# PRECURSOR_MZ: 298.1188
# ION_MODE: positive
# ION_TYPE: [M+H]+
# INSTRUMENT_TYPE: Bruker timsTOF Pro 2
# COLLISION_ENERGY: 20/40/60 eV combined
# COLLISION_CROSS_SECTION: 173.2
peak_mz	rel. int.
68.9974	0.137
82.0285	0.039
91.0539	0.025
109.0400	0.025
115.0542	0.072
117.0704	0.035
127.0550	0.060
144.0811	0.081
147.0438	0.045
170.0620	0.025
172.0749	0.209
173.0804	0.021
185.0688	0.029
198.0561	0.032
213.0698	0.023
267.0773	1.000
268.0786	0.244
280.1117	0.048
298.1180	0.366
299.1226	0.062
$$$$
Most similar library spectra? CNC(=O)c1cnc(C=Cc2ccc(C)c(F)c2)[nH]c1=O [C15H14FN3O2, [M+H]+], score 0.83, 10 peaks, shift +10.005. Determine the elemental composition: C16H15N3O3. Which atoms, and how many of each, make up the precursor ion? C16H16N3O3+. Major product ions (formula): 280.1117 C16H14N3O2+, 267.0773 C15H11N2O3+, 127.0550 C10H7+, 117.0704 C9H9+, 115.0542 C9H7+. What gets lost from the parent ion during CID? H2O (water) to 280.1117, CH5N (methylamine) to 267.0773. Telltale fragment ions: 91.0539 = benzyl/tropylium. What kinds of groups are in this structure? amide, benzene ring, pyrimidine. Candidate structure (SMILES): CNC(=O)c1cnc(C=Cc2ccc3c(c2)CCO3)[nH]c1=O.
